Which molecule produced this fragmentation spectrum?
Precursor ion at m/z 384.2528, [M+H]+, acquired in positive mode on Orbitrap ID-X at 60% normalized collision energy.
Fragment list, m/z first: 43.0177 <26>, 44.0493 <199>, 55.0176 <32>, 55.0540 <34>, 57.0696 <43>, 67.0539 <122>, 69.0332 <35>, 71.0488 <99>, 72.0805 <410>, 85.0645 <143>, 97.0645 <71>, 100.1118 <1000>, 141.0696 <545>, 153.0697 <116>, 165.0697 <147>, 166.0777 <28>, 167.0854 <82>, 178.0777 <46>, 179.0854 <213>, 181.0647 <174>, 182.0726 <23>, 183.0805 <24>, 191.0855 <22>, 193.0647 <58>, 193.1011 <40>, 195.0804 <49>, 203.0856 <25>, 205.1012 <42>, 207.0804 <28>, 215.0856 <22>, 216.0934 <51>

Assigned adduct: [M+H]+. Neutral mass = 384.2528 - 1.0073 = 383.2455 Da.
Within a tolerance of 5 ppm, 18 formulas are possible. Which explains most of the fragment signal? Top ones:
C14H31F2N7O3 -0.3 ppm, 71%
C24H33NO3 -1.4 ppm, 94%
C15H35FN5O3P -1.6 ppm, 58%
C17H30FN7O2 +2.7 ppm, 59%
Fragment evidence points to C24H33NO3; deviation -1.4 ppm, 9 rings plus double bonds.
With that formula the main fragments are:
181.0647 C13H9O+, loss of C11H25NO2
179.0854 C14H11+, loss of C10H23NO3
165.0697 C13H9+, loss of C11H25NO3
141.0696 C11H9+, loss of C13H25NO3
100.1118 C6H14N+, loss of C18H20O3
72.0805 C4H10N+, loss of C20H24O3
44.0493 C2H6N+, loss of C22H28O3
Likely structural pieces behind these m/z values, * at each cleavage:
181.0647 *C(=O)C(*)Cc1cccc2ccccc12
165.0697 *CC(*)Cc1cccc2ccccc12
141.0696 *Cc1cccc2ccccc12
100.1118 *CCN(CC)CC
What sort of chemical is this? Benzenoids / Naphthalenes
Structure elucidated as CCN(CC)CCOC(=O)C(Cc1cccc2ccccc12)CC1CCCO1; its formula is C24H33NO3.
